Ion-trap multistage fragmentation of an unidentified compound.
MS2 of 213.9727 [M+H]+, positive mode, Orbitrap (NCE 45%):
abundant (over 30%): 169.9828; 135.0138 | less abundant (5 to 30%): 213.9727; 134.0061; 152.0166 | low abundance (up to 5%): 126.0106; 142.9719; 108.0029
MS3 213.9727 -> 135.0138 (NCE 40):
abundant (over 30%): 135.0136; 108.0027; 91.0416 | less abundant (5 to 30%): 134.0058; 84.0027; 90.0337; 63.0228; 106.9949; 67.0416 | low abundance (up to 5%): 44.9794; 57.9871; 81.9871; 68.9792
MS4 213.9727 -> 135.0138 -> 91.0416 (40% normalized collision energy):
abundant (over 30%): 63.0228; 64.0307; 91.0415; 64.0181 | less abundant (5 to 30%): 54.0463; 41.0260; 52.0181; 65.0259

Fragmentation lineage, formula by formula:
C8H5ClNO2S+ -(CClO2)-> C7H5NS+ -(CS)-> C6H5N+
What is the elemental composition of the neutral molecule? C8H4ClNO2S
Proposed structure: Clc1c(C(=O)O)sc2ncccc12
What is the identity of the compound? 3-Chlorothieno[2,3-b]pyridine-2-carboxylic acid
